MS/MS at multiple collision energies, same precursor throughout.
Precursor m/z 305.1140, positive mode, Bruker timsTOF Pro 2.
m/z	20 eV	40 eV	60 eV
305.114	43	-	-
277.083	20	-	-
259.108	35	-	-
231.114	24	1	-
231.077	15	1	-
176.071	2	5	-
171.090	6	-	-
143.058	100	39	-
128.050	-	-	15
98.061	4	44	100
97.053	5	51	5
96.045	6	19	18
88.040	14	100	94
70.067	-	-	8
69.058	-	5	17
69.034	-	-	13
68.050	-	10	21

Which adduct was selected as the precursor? [M+H]+. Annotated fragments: 277.083 C13H13N2O5+; 259.108 C14H15N2O3+; 231.114 C13H15N2O2+; 231.077 C12H11N2O3+; 128.050 C9H6N+; 98.061 C5H8NO+; 97.053 C5H7NO+; 96.045 C5H6NO+. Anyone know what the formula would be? C15H16N2O5. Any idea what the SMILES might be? CCOc1cc(C#N)ccc1OC1CCN(CC(=O)O)C1=O. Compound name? 2-[3-(4-cyano-2-ethoxyphenoxy)-2-oxopyrrolidin-1-yl]acetic acid.
